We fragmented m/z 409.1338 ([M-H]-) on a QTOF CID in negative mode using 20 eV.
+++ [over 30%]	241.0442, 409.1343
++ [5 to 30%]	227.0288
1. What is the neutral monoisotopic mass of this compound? 410.1413
2. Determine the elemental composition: C21H22N4O3S
3. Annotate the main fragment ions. 241.0442 C13H9N2OS-, 227.0288 C12H7N2OS-
4. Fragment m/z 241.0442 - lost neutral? C8H12N2O2
5. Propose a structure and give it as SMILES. O=C(COc1ncnc2scc(-c3ccccc3)c12)NCCCN1CCCC1=O
